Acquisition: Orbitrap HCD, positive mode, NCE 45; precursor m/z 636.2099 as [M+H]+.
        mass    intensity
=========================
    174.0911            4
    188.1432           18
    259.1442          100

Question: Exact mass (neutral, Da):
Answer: 635.2025
Question: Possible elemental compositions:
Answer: C29H32F3N5O6S (+0.1 ppm), C31H30FN5O9 (-0.2 ppm), C38H32F2NO4P (-1.7 ppm), C25H31F6N9S2 (-3.4 ppm); 426 CHNOPSFCl formulas within 5 ppm
Question: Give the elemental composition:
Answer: C29H32F3N5O6S
Question: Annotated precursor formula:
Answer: C29H33F3N5O6S+
Question: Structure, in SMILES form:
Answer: O=C1NC(c2ccc(OC(F)(F)F)cc2)=NC12CCN(S(=O)(=O)CCc1c(C)cc(N3C(=O)NC(=O)C3(C)C)cc1C)CC2
